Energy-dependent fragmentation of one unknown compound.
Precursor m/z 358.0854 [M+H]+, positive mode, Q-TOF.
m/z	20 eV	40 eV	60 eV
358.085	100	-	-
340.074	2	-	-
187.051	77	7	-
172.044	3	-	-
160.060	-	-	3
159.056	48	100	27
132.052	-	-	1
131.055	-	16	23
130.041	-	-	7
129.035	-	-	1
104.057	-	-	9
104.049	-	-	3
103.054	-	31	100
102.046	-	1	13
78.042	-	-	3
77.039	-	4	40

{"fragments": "187.051 C10H7N2O2+, 159.056 C9H7N2O+, 77.039 C6H5+", "formula": "C17H15N3O4S", "smiles": "CS(=O)(=O)c1ccc(NC(=O)Cc2n[nH]c(=O)c3ccccc23)cc1"}
